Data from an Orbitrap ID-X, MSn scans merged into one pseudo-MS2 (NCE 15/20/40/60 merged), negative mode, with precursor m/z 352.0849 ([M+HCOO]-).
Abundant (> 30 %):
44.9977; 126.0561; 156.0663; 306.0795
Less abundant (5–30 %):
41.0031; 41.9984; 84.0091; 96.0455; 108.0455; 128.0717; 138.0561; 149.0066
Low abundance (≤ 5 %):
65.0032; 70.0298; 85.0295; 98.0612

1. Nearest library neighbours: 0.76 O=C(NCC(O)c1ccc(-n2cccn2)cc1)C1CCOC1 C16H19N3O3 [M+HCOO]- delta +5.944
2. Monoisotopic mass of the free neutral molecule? 307.0878
3. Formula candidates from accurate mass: C8H14FN7O3S (+1.3 ppm), C15H17NO4S (-3.7 ppm), C7H19ClFN5O3S (-4.6 ppm); 25 CHNOPSFCl formulas within 5 ppm
4. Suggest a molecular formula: C15H17NO4S
5. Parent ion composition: C16H18NO6S-
6. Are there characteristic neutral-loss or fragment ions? 41.9984 = cyanate
7. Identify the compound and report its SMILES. O=C(NCC(O)c1ccc(-c2cccs2)o1)C1CCOC1
